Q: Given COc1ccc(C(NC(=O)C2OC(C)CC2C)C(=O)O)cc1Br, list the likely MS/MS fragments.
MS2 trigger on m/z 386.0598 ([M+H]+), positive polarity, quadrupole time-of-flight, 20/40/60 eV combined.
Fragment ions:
**high, over 30%** 164.047,242.965
**mid, 5 to 30%** 99.081,108.057,149.024,213.986,214.971
**low, up to 5%** 78.048,136.052,340.056
